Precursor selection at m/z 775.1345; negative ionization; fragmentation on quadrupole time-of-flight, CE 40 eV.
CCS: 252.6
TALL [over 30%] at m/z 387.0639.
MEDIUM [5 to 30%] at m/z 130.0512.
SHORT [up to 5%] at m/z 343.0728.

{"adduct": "[2M-H]-", "formula": "C16H15F3N2O4S", "smiles": "O=C(O)C1CN(C(=O)CCc2nc3cc(C(F)(F)F)ccc3s2)CCO1"}
